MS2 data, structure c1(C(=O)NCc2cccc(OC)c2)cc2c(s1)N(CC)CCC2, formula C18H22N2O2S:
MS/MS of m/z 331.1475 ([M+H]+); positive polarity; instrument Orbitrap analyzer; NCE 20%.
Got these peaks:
167.0761:8[C9H13NS+] 168.0833:32[C9H14NS+] 194.0631:89[C10H12NOS+] 210.0820:3[C10H14N2OS+] 331.1460:100[C18H23N2O2S+]
